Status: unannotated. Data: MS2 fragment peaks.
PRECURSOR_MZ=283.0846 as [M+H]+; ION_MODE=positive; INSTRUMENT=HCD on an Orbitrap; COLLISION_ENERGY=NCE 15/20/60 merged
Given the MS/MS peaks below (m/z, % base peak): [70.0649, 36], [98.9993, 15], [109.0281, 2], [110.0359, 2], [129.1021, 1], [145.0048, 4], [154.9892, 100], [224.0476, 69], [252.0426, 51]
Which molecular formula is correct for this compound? C13H15ClN2O3. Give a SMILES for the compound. O=C(c1ccc(O)c(Cl)c1)N1CCCC1C(=O)NC.
